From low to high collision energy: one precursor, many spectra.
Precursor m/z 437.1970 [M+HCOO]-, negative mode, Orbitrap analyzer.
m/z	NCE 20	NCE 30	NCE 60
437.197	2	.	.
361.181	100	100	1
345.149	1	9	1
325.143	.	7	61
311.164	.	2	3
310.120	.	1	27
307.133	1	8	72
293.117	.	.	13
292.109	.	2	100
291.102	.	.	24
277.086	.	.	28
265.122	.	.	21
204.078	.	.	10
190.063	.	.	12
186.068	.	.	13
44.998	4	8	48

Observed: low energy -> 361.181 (C21H26FO4-) base peak; high energy -> 292.109 (C19H16O3-) base peak.
- Main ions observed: 361.181 C21H26FO4-; 325.143 C20H21O4-; 310.120 C19H18O4-; 307.133 C20H19O3-; 293.117 C19H17O3-; 292.109 C19H16O3-; 186.068 C12H10O2-
- Provide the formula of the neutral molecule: C22H29FO5
- Inferred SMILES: CC1CC2C3CCC4=CC(=O)C=CC4(C)C3(F)C(O)CC2(C)C1(O)C(=O)CO
